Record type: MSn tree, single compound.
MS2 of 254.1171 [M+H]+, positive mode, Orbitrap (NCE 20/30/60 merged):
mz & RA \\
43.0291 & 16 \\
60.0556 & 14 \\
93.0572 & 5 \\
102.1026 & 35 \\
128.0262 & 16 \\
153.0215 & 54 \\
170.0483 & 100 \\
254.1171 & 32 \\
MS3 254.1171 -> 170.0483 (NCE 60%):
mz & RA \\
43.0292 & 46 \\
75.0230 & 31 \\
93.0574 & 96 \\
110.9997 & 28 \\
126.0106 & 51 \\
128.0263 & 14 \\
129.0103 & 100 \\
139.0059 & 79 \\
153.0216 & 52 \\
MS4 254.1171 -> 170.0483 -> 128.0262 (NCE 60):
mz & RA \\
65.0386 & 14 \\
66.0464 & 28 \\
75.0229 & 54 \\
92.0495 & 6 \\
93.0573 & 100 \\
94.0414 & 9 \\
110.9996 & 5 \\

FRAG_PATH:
C11H17ClN5+ -(C4H8N2)-> C7H9ClN3+ -(CH2N2)-> C6H7ClN+
Q: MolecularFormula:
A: C11H16ClN5
Q: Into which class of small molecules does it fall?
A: Organonitrogen compounds / Guanidines
Q: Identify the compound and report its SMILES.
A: NC(=NC(N)=NC(C)C)Nc1ccc(Cl)cc1
Q: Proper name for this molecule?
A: chlorguanide
